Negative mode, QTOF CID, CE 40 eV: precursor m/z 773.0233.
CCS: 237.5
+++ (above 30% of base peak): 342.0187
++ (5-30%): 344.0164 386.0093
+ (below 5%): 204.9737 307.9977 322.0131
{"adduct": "[2M-H]-", "formula": "C13H13ClF3NO5S", "smiles": "COc1ccc(S(=O)(=O)N2CCC(C(=O)O)(C(F)(F)F)C2)cc1Cl"}
